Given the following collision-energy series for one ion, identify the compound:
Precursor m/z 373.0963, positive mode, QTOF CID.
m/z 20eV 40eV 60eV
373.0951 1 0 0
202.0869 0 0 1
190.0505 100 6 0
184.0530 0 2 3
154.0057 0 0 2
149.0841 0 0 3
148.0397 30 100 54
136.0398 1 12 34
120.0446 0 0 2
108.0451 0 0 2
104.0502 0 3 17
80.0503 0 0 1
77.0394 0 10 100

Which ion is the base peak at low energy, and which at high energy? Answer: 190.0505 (C10H8NO3+) and 77.0394 (C6H5+), respectively.
Question: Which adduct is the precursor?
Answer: [M+H]+
Question: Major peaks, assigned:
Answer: 190.0505 C10H8NO3+, 148.0397 C8H6NO2+, 136.0398 C7H6NO2+, 104.0502 C7H6N+, 77.0394 C6H5+
Question: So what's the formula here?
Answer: C19H17ClN2O4
Question: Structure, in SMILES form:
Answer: CC1CN(C(=O)CCn2c(=O)oc3ccccc32)c2cc(Cl)ccc2O1
Question: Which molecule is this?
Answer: 3-[3-(6-chloro-2-methyl-3,4-dihydro-2H-1,4-benzoxazin-4-yl)-3-oxopropyl]-2,3-dihydro-1,3-benzoxazol-2-one
